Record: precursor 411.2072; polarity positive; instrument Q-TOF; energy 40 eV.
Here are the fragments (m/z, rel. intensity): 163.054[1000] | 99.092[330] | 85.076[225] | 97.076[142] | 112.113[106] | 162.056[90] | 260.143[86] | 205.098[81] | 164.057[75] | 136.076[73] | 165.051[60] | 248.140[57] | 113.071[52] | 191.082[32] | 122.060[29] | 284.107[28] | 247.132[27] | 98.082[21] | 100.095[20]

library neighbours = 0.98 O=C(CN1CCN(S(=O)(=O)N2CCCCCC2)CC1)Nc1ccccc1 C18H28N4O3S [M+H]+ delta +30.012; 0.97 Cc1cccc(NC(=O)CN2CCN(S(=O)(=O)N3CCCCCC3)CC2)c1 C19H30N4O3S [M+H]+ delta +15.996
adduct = [M+H]+
formula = C19H30N4O4S
precursor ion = C19H31N4O4S+
fragments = 260.143 C11H22N3O2S+, 248.140 C13H18N3O2+, 205.098 C11H13N2O2+, 162.056 C9H8NO2+, 136.076 C8H10NO+, 99.092 C5H11N2+, 97.076 C5H9N2+, 85.076 C4H9N2+
smiles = COc1ccc(NC(=O)CN2CCN(S(=O)(=O)N3CCCCCC3)CC2)cc1
